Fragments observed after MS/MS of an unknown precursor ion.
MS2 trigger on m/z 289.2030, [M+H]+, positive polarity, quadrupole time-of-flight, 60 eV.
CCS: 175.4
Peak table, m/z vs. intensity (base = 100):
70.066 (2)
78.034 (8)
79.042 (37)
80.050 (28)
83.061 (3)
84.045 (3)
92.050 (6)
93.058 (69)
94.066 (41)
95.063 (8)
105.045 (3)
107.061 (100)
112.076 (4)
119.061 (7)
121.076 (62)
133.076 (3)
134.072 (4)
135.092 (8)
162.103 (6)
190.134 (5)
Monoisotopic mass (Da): 288.1950. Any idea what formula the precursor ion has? C16H25N4O+. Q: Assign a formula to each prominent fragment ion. 121.076 C7H9N2+; 107.061 C6H7N2+; 94.066 C6H8N+; 93.058 C6H7N+; 79.042 C5H5N+. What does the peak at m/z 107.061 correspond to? C6H7N2+. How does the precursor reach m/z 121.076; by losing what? C9H16N2O. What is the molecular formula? C16H24N4O. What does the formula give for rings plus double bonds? 7. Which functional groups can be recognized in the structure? lactam, tertiary amine, aniline nitrogen, pyridine, piperazine. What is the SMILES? CC(C)N1CCC(N2CCN(c3ccncc3)CC2)C1=O. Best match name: 1-(propan-2-yl)-3-[4-(pyridin-4-yl)piperazin-1-yl]pyrrolidin-2-one.
